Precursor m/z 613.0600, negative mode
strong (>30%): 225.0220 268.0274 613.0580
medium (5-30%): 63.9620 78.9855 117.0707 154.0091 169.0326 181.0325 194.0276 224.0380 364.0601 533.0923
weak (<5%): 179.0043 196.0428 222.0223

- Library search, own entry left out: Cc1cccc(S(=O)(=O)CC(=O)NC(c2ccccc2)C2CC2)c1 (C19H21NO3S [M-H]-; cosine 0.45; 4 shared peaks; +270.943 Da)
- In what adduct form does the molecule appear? [M-H]-
- Anyone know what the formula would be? C29H24Cl2N2O7S
- Enter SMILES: CS(=O)(=O)c1cccc(CC(NC(=O)c2c(Cl)cc3c(c2Cl)CCN(C(=O)c2ccc4ccoc4c2)C3)C(=O)O)c1
- Identify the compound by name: Lifitegrast
- Instrument: Orbitrap ID-X
- Which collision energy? merged NCE 20/30/60
